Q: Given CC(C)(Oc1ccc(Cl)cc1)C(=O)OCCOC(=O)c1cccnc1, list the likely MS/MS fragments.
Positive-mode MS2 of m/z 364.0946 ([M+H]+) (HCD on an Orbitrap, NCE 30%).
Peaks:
# Strong, >30%
113.0596; 114.0675; 124.0393; 150.0551; 169.0418
# Medium, 5-30%
69.0333; 73.0282; 106.0286; 168.0657; 236.0928; 241.0632
# Weak, <5%
237.1007
